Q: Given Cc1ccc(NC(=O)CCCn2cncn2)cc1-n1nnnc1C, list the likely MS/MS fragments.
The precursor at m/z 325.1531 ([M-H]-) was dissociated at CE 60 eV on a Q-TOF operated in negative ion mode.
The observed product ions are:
s [30-100%]: 68.027 [C2H2N3-]; 172.052 | m [5-30%]: 160.088; 159.079; 145.065 [C10H9O-]; 158.072 [C9H8N3-]; 144.057 [C8H6N3-] | w [0-5%]: 129.047
CCS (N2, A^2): 180.9
